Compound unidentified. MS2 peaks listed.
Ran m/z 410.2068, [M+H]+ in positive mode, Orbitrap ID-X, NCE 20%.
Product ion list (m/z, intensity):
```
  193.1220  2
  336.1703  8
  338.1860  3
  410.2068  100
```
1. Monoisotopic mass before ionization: 409.2002
2. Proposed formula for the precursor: C23H28N3O4+
3. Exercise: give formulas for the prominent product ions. 336.1703 C20H22N3O2+
4. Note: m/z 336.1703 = C20H22N3O2+
5. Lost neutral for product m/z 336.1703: C3H6O2
6. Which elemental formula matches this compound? C23H27N3O4
7. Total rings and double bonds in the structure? 12
8. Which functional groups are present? ester; benzene ring; pyrimidine
9. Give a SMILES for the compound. c1cccc2nc(C(=O)OCC)nc(NCCc3ccc(OCC)c(OCC)c3)c12
10. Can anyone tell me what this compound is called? ethyl 4-{[2-(3,4-diethoxyphenyl)ethyl]amino}quinazoline-2-carboxylate
